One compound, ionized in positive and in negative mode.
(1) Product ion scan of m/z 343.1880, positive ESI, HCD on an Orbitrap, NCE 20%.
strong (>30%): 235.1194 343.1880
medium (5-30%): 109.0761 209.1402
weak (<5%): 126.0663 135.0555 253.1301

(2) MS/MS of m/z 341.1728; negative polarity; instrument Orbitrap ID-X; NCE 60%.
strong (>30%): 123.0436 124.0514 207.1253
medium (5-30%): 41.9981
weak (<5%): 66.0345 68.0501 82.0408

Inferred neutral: 342.1807 from 343.1880 as [M+H]+, 342.1801 from 341.1728 as [M-H]-
formula	C17H22N6O2
fragments	from the [M-H]- precursor, 207.1253 C10H15N4O-, 124.0514 C5H6N3O-, 123.0436 C5H5N3O-, 41.9981 CNO-
smiles	O=C(NCc1ccncc1)N1CCC(n2nc(C3CC3)[nH]c2=O)CC1
